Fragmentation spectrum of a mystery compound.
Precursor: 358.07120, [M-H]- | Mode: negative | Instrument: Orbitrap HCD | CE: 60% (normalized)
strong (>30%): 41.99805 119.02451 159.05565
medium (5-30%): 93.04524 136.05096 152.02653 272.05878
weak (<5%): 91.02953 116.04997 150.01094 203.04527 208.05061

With [M-H]- as the ion type, we get M = 358.07120 + 1.0073 = 359.0785.
Accurate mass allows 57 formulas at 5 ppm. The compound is C16H14ClN5O3 (-0.1 ppm, 12 rings plus double bonds).
Subformula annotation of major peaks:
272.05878 C14H11ClN3O-, loss of C2H2N2O2
208.05061 C12H6N3O-, loss of C4H7ClN2O2
159.05565 C9H7N2O-, loss of C7H6ClN3O2
152.02653 C8H7ClN-, loss of C8H6N4O3
136.05096 C6H6N3O-, loss of C10H7ClN2O2
119.02451 C6H3N2O-, loss of C10H10ClN3O2
116.04997 C8H6N-, loss of C8H7ClN4O3
93.04524 C5H5N2-, loss of C11H8ClN3O3
41.99805 CNO-, loss of C15H13ClN4O2; cyanate
Substructures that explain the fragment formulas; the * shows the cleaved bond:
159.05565 *c1ccc(*)c(N2CCNC2=O)c1
136.05096 *Nc1ccc(C(N)=O)nc1
119.02451 *c1ccc(C(N)=O)nc1
93.04524 *Nc1ccc(*)nc1
Pretty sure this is 5-[4-chloro-3-(2-oxoimidazolidin-1-yl)benzamido]pyridine-2-carboxamide, C16H14ClN5O3, SMILES NC(=O)c1ccc(NC(=O)c2ccc(Cl)c(N3CCNC3=O)c2)cn1.
